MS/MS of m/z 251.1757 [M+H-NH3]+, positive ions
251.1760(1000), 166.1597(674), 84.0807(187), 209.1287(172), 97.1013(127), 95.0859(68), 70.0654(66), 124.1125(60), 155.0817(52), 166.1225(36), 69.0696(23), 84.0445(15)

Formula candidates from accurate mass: C14H25N3O2 (+1.1 ppm), C7H25N9S (-1.5 ppm), C11H26FN3O3 (-3.2 ppm), C9H26ClN7 (+4.3 ppm), C7H22FN9O (+6.9 ppm). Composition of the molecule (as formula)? C14H25N3O2. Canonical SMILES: C=CCN(CCC(=O)NC(N)=O)CC1CCCCC1. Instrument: Bruker timsTOF Pro 2. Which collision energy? stepped 20/40/60 eV. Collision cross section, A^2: 159.1.
